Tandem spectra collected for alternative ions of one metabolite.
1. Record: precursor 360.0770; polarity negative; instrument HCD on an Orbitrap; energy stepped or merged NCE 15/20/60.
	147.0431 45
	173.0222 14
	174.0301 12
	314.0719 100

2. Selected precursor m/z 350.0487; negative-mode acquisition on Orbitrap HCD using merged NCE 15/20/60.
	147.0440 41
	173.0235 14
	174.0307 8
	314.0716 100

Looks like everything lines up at 315.0788 from 360.0770 as [M+HCOO]-; 315.0793 from 350.0487 as [M+Cl]- neutral.
Give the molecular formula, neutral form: C14H13N5O2S. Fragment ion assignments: from the [M+HCOO]- precursor, 314.0719 C14H12N5O2S-. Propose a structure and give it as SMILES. COc1cc(NC(=O)Cc2cccs2)cc(-n2cnnn2)c1.
